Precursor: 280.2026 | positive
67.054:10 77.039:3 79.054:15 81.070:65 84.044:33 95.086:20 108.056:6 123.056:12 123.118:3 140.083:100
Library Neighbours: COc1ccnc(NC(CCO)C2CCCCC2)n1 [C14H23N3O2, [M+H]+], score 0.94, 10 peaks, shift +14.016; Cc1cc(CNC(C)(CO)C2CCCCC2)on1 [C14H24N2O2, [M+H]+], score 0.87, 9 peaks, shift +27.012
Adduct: [M+H]+
Candidate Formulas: C15H25N3O2 (+2.3 ppm), C13H30NO3P (-3.6 ppm), C10H26ClN7 (+5.4 ppm), C8H22FN9O (+7.8 ppm), C12H29N3O2S (-9.8 ppm); 8 CHNOPSFCl formulas within 10 ppm
Formula: C15H25N3O2
Smiles: COc1cc(C)nc(NC(CCO)C2CCCCC2)n1
Name: 3-cyclohexyl-3-[(4-methoxy-6-methylpyrimidin-2-yl)amino]propan-1-ol
Instrument: Bruker timsTOF Pro 2
Collision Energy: 40 eV
Ccs: 169.0
